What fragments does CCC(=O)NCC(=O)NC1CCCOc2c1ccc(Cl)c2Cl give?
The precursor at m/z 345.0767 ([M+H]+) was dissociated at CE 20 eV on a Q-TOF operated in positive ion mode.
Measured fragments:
1) [215.0032, 1.00] <C10H9Cl2O+>
2) [180.0341, 0.06]
3) [179.0266, 0.04] <C10H8ClO+>
4) [131.0821, 0.03] <C5H11N2O2+>
5) [114.0554, 0.12] <C5H8NO2+>
